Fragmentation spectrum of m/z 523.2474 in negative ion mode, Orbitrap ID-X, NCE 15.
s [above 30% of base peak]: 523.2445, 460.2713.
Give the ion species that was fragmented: [M+Cl]-. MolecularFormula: C28H40O7.
